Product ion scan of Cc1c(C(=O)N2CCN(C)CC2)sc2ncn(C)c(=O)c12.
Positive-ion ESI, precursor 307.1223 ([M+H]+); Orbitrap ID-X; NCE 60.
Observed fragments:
42.0338 (21); 110.0058 (21); 135.0552 (25); 138.0008 (52); 150.0007 (20); 156.0112 (81); 179.0274 (290); 207.0223 (999)
